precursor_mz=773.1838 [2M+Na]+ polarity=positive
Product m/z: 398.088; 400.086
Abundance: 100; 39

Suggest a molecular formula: C18H18ClN3O4. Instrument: Bruker timsTOF Pro 2. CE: 40 eV. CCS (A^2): 266.6.
